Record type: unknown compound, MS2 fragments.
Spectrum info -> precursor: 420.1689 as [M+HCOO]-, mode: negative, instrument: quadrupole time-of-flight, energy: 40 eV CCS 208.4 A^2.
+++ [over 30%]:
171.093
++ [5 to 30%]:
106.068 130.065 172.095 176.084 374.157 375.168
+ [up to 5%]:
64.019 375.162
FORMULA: C21H21N5O2
SMILES: c1ccc(-n2ncc(C(=O)Nc3cccc(N4CCNC4=O)c3)c2C)cc1C
NAME: 5-methyl-1-(3-methylphenyl)-N-[3-(2-oxoimidazolidin-1-yl)phenyl]-1H-pyrazole-4-carboxamide
